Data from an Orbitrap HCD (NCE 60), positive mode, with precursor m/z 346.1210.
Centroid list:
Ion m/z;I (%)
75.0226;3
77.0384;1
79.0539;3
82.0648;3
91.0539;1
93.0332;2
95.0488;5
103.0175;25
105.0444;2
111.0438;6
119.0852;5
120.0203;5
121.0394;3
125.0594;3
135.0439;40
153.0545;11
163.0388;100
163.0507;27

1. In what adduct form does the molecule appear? [M+H]+
2. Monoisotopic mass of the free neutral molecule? 345.1147
3. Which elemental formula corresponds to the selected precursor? C17H20N3O3S+
4. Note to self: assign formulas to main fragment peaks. 163.0388 C9H7O3+, 135.0439 C8H7O2+, 103.0175 C7H3O+, 95.0488 C6H7O+
5. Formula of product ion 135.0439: C8H7O2+
6. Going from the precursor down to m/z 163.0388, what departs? C8H13N3S
7. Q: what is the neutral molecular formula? C17H19N3O3S
8. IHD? 10
9. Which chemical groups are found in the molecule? ester; amide; methoxy; benzene ring; piperidine
10. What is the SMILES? COC(=O)c1ccc(C(=O)N2CCC(c3nnc(C)s3)CC2)cc1
